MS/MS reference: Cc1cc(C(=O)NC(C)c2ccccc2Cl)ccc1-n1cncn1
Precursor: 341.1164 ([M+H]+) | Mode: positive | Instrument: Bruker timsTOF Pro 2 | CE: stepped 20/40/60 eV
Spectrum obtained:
Major (> 30 %): 203.0933, 341.1174
Moderate (5–30 %): 103.0553, 118.0666, 133.0753, 159.0803, 160.0884
Minor (≤ 5 %): 154.0422
